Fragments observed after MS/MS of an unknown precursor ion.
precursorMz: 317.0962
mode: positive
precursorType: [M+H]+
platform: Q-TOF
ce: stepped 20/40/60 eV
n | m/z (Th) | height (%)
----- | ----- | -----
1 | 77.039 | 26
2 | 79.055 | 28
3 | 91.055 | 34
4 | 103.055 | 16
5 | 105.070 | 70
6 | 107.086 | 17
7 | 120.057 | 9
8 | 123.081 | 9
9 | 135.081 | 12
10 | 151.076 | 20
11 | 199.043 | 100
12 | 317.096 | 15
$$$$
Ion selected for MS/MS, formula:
C16H17N2O3S+
Which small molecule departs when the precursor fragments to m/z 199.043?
C7H6N2
Molecular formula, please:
C16H16N2O3S
SMILES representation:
COc1cc(C)c(C)cc1S(=O)(=O)n1cnc2ccccc21
Which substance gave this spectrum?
1-(2-methoxy-4,5-dimethylbenzenesulfonyl)-1H-1,3-benzodiazole
